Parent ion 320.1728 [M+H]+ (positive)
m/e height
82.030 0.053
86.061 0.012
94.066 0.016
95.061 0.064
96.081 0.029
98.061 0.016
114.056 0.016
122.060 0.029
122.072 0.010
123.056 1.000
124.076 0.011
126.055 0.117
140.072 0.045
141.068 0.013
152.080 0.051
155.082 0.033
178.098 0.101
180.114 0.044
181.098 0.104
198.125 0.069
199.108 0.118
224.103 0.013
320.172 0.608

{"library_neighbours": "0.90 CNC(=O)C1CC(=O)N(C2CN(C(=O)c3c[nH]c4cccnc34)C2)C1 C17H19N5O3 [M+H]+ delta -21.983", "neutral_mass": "319.1644", "candidate_formulas": "C15H21N5O3 (+3.4 ppm), C13H18FN9 (-4.4 ppm), C15H24ClF2N3 (+8.9 ppm); 21 CHNOPSFCl formulas within 10 ppm", "formula": "C15H21N5O3", "precursor_ion": "C15H22N5O3+", "groups": "amide; lactam; imidazole", "smiles": "CNC(=O)C1CC(=O)N(C2CN(C(=O)c3nc(C)[nH]c3C)C2)C1", "instrument": "Bruker timsTOF Pro 2", "collision_energy": "20/40/60 eV combined", "ccs": "173.9"}
